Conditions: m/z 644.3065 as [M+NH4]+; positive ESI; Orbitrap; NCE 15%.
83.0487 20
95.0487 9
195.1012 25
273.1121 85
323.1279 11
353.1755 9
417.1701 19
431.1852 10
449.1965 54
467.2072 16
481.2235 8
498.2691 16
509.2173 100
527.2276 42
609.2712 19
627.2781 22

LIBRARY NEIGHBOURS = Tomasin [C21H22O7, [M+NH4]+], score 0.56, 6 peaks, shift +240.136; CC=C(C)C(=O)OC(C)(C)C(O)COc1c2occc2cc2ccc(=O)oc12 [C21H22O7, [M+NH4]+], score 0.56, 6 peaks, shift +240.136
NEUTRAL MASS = 626.2727
CANDIDATE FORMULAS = C34H42O11 (-0.1 ppm), C26H53Cl2O10P (-4.3 ppm), C21H44F2N6O11S (-4.8 ppm), C17H40F6N10O6S (-4.9 ppm); 337 CHNOPSFCl formulas within 5 ppm
FORMULA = C34H42O11
GROUPS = ester, lactone, ketone, alcohol, methoxy, furan
SMILES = CC=C(C)C(=O)OC1C2(O)CC3=C4CC(=O)OC(c5ccoc5)C4(C)CCC3C(C)(C2=O)C(C(OC(C)=O)C(=O)OC)C1(C)C
